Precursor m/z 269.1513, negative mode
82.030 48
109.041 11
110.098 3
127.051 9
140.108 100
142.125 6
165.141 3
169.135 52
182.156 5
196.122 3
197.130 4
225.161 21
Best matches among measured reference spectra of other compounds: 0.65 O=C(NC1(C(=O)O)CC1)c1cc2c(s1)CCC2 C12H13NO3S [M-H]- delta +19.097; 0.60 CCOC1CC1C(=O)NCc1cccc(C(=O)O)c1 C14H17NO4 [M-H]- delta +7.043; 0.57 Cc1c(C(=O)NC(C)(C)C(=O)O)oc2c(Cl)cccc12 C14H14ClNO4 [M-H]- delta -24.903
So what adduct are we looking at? [M-H]-
Uncharged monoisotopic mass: 270.1580
Possible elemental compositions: C13H22N2O4 (+2.3 ppm), C8H23ClN6O2 (+5.5 ppm), C13H25ClF2O (+8.8 ppm), C12H25F2O2P (+9.5 ppm); 13 CHNOPSFCl formulas within 10 ppm
Which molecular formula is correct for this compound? C13H22N2O4
Which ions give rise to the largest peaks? 169.135 C9H17N2O-; 140.108 C8H14NO-; 82.030 C4H4NO-
Translate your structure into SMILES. CC(C)CC(CNC(=O)C1CCC(=O)N1)CC(=O)O
Best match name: (3S)-5-methyl-3-{[(5-oxopyrrolidin-2-yl)formamido]methyl}hexanoic acid
Instrument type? Bruker timsTOF Pro 2
Which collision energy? 40 eV
CCS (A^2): 168.2
